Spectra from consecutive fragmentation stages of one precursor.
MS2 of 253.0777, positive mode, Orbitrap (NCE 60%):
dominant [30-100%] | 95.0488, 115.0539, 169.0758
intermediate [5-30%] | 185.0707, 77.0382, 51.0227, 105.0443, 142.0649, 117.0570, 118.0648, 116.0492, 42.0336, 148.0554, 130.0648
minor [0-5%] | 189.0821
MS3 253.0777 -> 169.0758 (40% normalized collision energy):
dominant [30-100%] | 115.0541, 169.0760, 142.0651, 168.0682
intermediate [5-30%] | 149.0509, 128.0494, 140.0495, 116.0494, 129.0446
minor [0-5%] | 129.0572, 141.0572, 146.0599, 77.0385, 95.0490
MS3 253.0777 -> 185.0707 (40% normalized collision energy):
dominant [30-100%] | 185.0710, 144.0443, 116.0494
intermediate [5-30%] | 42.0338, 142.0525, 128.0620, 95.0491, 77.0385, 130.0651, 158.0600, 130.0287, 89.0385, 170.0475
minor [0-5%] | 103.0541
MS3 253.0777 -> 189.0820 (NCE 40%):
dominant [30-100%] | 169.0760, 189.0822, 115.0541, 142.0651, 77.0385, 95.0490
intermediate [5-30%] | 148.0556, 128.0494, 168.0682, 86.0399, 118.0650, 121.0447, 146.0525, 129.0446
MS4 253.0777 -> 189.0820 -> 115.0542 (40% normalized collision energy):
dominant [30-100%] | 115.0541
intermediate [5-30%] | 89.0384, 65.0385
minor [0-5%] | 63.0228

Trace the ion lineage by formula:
C12H11F2N2O2+ -(CH2F2O2)-> C11H9N2+
C12H11F2N2O2+ -(CH2F2O)-> C11H9N2O+
C12H11F2N2O2+ -(CHFO2)-> C11H10FN2+
- Adduct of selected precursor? [M+H]+
- Candidate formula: C12H10F2N2O2
- Compound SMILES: Cc1nn(-c2ccccc2)c(C(F)F)c1C(=O)O
